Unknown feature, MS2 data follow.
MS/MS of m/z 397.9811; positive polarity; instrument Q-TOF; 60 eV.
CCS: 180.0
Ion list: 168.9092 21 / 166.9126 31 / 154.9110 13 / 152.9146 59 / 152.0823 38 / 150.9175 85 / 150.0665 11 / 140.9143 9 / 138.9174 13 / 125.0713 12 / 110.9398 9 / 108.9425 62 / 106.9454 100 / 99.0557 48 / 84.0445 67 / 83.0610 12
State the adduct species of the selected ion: [M+H]+. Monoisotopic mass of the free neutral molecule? 396.9725. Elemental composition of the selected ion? C12H14Cl2N3O4S2+. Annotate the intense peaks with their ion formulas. 152.0823 C7H10N3O+, 150.9175 C4HCl2S+, 150.0665 C7H8N3O+, 125.0713 C6H9N2O+, 99.0557 C4H7N2O+, 84.0445 C4H6NO+, 83.0610 C4H7N2+. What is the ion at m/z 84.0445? C4H6NO+. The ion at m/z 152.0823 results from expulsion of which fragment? C5H4Cl2O3S2. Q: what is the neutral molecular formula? C12H13Cl2N3O4S2. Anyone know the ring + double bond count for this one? 7. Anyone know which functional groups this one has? sulfonamide; morpholine; thiophene; aryl chloride. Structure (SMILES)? CCc1nnc(C2CN(S(=O)(=O)c3cc(Cl)sc3Cl)CCO2)o1.
